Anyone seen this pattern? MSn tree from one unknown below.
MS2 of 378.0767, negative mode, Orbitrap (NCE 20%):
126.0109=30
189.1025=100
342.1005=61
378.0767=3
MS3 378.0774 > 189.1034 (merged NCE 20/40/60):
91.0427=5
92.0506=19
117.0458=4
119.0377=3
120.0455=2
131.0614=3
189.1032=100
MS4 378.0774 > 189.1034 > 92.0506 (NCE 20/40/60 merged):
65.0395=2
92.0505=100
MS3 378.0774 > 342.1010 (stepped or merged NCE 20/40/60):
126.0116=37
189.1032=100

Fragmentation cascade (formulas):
C18H18Cl2N3O2- -(C7H5Cl2NO)-> C11H13N2O- -(C5H7NO)-> C6H6N-
C18H18Cl2N3O2- -(ClH)-> C18H17ClN3O2-
{"adduct": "[M+Cl]-", "formula": "C18H18ClN3O2", "smiles": "O=C(Nc1ccc(C(=O)N2CCCC2)cc1)Nc1cccc(Cl)c1"}
